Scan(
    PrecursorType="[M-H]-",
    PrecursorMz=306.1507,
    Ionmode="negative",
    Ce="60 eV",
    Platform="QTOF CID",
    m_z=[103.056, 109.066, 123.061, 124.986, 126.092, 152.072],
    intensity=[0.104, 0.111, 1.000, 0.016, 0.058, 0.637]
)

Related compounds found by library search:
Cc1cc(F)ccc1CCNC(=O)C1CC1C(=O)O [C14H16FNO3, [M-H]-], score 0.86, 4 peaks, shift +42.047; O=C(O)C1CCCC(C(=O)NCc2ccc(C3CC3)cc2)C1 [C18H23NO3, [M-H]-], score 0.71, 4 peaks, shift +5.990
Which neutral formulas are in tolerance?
C17H22FNO3 (-1.3 ppm), C14H23F2NO4 (-5.0 ppm), C15H21F4NO (+6.7 ppm), C13H18FN7O (+7.5 ppm); 22 CHNOPSFCl formulas within 10 ppm
What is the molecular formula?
C17H22FNO3
Fragment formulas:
126.092 C7H12NO-, 123.061 C8H8F-
Molecule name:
3-{[2-(4-fluoro-2-methylphenyl)ethyl]carbamoyl}cyclohexane-1-carboxylic acid
Structure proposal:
Cc1cc(F)ccc1CCNC(=O)C1CCCC(C(=O)O)C1
